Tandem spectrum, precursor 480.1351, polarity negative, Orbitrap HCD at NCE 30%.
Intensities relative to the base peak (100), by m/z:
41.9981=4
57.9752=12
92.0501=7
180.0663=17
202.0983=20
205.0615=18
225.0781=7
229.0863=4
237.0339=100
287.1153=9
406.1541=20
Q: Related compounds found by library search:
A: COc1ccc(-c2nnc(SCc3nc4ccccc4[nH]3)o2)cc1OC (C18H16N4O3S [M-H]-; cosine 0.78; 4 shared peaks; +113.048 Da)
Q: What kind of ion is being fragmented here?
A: [M-H]-
Q: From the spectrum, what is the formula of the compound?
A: C23H23N5O5S
Q: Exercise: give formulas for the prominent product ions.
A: 237.0339 C10H9N2O3S-; 57.9752 CNS-; 41.9981 CNO-
Q: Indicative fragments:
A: 41.9981 = cyanate
Q: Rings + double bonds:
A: 15
Q: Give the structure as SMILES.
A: Cc1c(NC(=O)CSc2nnc(-c3ccc(OC)c(OC)c3)o2)c(=O)n(-c2ccccc2)n1C
